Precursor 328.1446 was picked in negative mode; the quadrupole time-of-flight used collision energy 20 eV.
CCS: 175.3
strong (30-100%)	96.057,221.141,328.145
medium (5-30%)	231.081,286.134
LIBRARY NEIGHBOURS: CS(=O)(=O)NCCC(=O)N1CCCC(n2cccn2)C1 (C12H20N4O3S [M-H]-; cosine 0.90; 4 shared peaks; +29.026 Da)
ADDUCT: [M-H]-
CANDIDATE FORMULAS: C12H25ClFN3O4 (+0.3 ppm), C13H23N5O3S (-0.9 ppm), C13H20F5N3O (-2.4 ppm), C13H26ClF2N3S (+4.5 ppm), C9H25ClN7O2P (+7.0 ppm); 41 CHNOPSFCl formulas within 10 ppm
FORMULA: C13H23N5O3S
FRAGMENTS: 286.134 C11H20N5O2S-; 231.081 C9H15N2O3S-; 221.141 C11H17N4O-; 96.057 C4H6N3-
GROUPS: amide; sulfonamide; piperidine
SMILES: O=C(CCNS(C)(=O)=O)N1CCCC(n2nc(C)nc2C)C1
